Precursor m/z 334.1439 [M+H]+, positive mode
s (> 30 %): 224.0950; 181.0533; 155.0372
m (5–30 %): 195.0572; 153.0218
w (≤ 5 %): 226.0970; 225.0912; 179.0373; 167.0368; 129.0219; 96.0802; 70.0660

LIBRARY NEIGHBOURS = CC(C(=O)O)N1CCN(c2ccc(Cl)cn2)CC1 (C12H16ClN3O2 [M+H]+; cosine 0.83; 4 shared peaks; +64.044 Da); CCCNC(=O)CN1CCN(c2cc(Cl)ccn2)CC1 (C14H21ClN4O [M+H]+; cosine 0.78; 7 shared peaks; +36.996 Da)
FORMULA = C16H20ClN5O
PRECURSOR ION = C16H21ClN5O+
FRAGMENTS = 224.0950 C11H15ClN3+; 181.0533 C9H10ClN2+; 155.0372 C7H8ClN2+; 153.0218 C7H6ClN2+; 129.0219 C5H6ClN2+; 96.0802 C6H10N+; 70.0660 C4H8N+
NAME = 2-{1-[4-(3-chloropyridin-2-yl)piperazin-1-yl]ethyl}-6-methylpyrimidin-4-ol
SMILES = Cc1cc(O)nc(C(C)N2CCN(c3ncccc3Cl)CC2)n1
INSTRUMENT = Bruker timsTOF Pro 2
COLLISION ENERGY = 40 eV
CCS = 178.1
